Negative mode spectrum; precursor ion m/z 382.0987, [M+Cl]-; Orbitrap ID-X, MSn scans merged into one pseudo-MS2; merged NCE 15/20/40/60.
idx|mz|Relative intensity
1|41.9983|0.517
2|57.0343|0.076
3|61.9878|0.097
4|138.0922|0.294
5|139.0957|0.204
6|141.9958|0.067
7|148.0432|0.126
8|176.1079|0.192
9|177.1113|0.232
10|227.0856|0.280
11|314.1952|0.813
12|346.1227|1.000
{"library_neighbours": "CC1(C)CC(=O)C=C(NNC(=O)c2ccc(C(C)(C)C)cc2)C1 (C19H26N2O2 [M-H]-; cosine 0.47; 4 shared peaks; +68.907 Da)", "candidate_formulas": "C17H24ClF2NS (+2.0 ppm), C17H21N3O3S (-3.1 ppm), C11H20F3N3O6 (-3.2 ppm), C14H23Cl2N5O (+3.8 ppm); 35 CHNOPSFCl formulas within 5 ppm", "formula": "C17H21N3O3S", "fragments": "346.1227 C17H20N3O3S-; 227.0856 C10H15N2O2S-; 148.0432 C5H10NO2S-; 41.9983 CNO-", "neutral_losses": "ClH (hydrogen chloride) to 346.1227", "name": "1-METHYL-N-PHENYL-4-(PIPERIDINE-1-SULFONYL)-1H-PYRROLE-2-CARBOXAMIDE", "smiles": "Cn1cc(S(=O)(=O)N2CCCCC2)cc1C(=O)Nc1ccccc1"}
